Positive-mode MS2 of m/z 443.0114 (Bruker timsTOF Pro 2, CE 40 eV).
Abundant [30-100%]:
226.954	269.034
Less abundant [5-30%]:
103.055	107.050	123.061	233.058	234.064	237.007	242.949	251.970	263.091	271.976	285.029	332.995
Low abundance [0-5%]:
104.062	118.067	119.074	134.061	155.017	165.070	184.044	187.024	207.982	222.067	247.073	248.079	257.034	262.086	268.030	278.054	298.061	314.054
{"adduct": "[M+H]+", "formula": "C15H14ClF3N2O4S2", "groups": "sulfonamide, benzene ring, trifluoromethyl, aryl chloride", "name": "4-chloro-N-[2-(4-sulfamoylphenyl)ethyl]-2-(trifluoromethyl)benzene-1-sulfonamide", "smiles": "C(Cc1ccc(S(N)(=O)=O)cc1)NS(=O)(=O)c1ccc(Cl)cc1C(F)(F)F"}
